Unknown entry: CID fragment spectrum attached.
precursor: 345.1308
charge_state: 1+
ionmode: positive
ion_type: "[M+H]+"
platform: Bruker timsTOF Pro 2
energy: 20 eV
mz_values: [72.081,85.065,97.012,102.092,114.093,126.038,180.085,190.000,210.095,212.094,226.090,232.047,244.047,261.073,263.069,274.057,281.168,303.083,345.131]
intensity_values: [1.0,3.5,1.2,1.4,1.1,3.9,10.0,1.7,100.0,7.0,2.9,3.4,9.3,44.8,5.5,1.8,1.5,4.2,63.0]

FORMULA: C15H24N2O3S2
SMILES: CC1CN(S(=O)(=O)c2ccc(CCNC(=O)C(C)(C)C)s2)C1
NAME: 2,2-dimethyl-N-(2-{5-[(3-methylazetidin-1-yl)sulfonyl]thiophen-2-yl}ethyl)propanamide
